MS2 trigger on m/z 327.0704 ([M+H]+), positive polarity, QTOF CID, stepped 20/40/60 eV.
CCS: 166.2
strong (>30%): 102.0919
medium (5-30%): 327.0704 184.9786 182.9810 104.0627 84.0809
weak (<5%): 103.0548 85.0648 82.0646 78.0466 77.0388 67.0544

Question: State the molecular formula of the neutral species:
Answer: C14H19BrN2O2
Question: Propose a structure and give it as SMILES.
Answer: Cc1cccc(CNC(=O)N2CCCC2CO)c1Br
Question: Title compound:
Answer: (2R)-N-[(2-bromo-3-methylphenyl)methyl]-2-(hydroxymethyl)pyrrolidine-1-carboxamide
